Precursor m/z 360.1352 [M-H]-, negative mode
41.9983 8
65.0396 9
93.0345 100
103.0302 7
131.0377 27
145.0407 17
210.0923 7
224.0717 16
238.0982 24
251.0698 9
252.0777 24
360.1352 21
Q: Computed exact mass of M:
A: 361.1426
Q: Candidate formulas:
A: C19H21F2N3S (+0.1 ppm), C21H19N3O3 (-0.5 ppm), C11H17F2N9O3 (+0.6 ppm); 39 CHNOPSFCl formulas within 5 ppm
Q: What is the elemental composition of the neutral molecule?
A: C21H19N3O3
Q: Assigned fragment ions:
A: 252.0777 C14H10N3O2-; 238.0982 C14H12N3O-; 224.0717 C14H10NO2-; 145.0407 C8H5N2O-; 131.0377 C8H5NO-; 93.0345 C6H5O-; 65.0396 C5H5-; 41.9983 CNO-
Q: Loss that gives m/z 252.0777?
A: C7H8O
Q: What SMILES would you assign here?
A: c1(OC)ccc(C=NNC(=O)c2cccnc2)cc1COc1ccccc1
Q: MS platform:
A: Orbitrap ID-X, MSn scans merged into one pseudo-MS2
Q: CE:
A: stepped or merged NCE 20/30/40/60
